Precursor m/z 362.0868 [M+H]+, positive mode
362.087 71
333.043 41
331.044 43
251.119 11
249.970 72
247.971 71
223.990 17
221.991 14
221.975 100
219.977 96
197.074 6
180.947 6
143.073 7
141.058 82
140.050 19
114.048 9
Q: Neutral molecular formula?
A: C17H20BrN3O
Q: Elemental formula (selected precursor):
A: C17H21BrN3O+
Q: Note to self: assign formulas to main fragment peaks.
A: 331.044 C16H16BrN2O+; 251.119 C16H15N2O+; 247.971 C11H7BrNO+; 221.991 C10H9BrN+; 219.977 C10H7BrN+; 143.073 C10H9N+; 141.058 C10H7N+; 140.050 C10H6N+
Q: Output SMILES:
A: CNC1CCCN(C(=O)c2cc(C)nc3ccc(Br)cc23)C1
Q: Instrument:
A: Bruker timsTOF Pro 2
Q: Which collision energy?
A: 20/40/60 eV combined
Q: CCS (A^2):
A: 180.7
